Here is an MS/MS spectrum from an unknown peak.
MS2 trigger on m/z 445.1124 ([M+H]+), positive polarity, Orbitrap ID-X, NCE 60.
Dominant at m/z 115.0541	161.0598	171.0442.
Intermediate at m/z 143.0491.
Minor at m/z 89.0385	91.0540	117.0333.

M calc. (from [M+H]+): 445.1124 - 1.0073 = 444.1051 Da
formula_candidates=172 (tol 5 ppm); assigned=C23H19ClF2N2O3; error=-0.2 ppm; rdbe=14
Breaking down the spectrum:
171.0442 C11H7O2+, loss of C12H13ClF2N2O
143.0491 C10H7O+, loss of C13H13ClF2N2O2
115.0541 C9H7+, loss of C14H13ClF2N2O3
Compound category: Benzene and substituted derivatives / Benzoyl derivatives
Annotation: O=C(Nc1ccc(Cl)cc1)C1CN(C(=O)c2cccc(-c3ccco3)c2)CC(F)(F)C1, C23H19ClF2N2O3
Stereochemistry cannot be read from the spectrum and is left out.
